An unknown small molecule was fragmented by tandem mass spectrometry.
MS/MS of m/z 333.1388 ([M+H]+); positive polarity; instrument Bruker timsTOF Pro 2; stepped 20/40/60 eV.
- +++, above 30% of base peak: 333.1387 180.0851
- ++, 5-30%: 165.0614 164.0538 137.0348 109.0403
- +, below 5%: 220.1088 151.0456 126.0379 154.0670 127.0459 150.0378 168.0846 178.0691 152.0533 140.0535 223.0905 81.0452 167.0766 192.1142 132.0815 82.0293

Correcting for [M+H]+, the parent compound comes out at 333.1388 - 1.0073 = 332.1315 Da.
formula_candidates=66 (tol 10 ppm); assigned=C16H20N4O2S; error=+2.5 ppm; rdbe=9
Going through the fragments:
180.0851 C10H14NS+, loss of C6H7N3O2
165.0614 C9H11NS+, loss of C7H10N3O2
164.0538 C9H10NS+, loss of C7H11N3O2
137.0348 C6H5N2O2+, loss of C10H16N2S
109.0403 C5H5N2O+, loss of C11H16N2OS
Fragmentation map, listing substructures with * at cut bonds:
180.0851 *CCCC(C*)c1nc(CC)cs1
137.0348 *C(=O)c1ccc(OC)nn1
109.0403 *c1ccc(OC)nn1
Formula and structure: C16H20N4O2S; n1nc(OC)ccc1C(=O)N1CCCC(c2nc(CC)cs2)C1
